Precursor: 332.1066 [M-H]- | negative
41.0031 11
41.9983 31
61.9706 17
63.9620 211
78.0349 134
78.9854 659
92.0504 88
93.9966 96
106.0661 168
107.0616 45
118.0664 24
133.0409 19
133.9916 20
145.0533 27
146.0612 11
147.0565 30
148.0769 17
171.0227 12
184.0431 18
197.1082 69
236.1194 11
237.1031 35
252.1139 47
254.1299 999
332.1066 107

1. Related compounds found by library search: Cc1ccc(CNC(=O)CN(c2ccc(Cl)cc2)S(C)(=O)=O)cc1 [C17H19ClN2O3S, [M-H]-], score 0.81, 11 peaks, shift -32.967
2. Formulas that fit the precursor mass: C13H17F2N3O5 (+0.7 ppm), C16H19N3O3S (-2.5 ppm), C8H21ClFN7O2S (-3.4 ppm); 35 CHNOPSFCl formulas within 5 ppm
3. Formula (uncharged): C16H19N3O3S
4. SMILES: Cc1ccc(N(CC(=O)NCc2ccncc2)S(C)(=O)=O)cc1
5. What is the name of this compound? 2-[4-methyl(methylsulfonyl)anilino]-N-(4-pyridinylmethyl)acetamide
6. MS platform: Orbitrap ID-X, MSn scans merged into one pseudo-MS2
7. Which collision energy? NCE 15/20/40/60 merged
